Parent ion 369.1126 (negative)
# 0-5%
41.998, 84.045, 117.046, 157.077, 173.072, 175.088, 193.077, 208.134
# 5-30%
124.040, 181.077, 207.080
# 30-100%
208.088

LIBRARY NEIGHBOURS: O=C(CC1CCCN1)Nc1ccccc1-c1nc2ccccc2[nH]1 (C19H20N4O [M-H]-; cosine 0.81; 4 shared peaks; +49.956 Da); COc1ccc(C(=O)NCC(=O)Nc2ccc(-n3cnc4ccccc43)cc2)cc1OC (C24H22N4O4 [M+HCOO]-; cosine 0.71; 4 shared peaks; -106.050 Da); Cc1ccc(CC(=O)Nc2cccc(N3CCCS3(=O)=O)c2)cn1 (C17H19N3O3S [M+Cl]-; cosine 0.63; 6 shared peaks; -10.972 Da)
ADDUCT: [M+Cl]-
NEUTRAL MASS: 334.1430
FORMULA: C19H18N4O2
FRAGMENTS: 208.088 C13H10N3-, 124.040 C6H6NO2-
GROUPS: amide; benzene ring; imidazole
SMILES: c1nc2ccccc2n1-c1ccc(NC(=O)CNC(=O)C2CC2)cc1
INSTRUMENT: Orbitrap ID-X
COLLISION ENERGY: NCE 60
